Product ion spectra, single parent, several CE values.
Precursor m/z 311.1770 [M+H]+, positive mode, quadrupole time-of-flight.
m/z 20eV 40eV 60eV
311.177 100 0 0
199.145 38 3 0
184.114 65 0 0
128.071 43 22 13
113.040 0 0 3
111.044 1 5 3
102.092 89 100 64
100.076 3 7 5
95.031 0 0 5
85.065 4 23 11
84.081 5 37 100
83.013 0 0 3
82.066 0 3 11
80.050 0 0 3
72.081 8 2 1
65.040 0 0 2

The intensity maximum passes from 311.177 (C16H24FN2O3+) at low energy to 84.081 (C5H10N+) at high energy.
fragments	199.145 C10H19N2O2+; 184.114 C10H15FNO+; 128.071 C6H10NO2+; 102.092 C5H12NO+; 85.065 C5H9O+; 84.081 C5H10N+; 82.066 C5H8N+
formula	C16H23FN2O3
smiles	C1CC(CO)N(C(=O)NCC(CC)Oc2ccccc2F)C1
